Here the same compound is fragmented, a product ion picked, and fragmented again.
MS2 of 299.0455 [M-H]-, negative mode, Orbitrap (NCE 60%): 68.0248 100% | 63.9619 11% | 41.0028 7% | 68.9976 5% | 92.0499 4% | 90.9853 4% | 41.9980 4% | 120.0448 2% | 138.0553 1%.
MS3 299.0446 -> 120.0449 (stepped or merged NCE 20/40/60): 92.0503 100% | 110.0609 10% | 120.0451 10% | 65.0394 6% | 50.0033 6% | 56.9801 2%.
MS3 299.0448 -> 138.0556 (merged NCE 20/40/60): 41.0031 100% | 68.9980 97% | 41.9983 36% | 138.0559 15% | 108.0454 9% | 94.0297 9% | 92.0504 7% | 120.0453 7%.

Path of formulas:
C10H11N4O5S- -(C3H5N3O4S)-> C7H6NO-
C10H11N4O5S- -(C3H3N3O3S)-> C7H8NO2-
Determine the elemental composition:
C10H12N4O5S
Compound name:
Tazobactam
What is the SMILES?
CC1(Cn2ccnn2)C(C(=O)O)N2C(=O)CC2S1(=O)=O
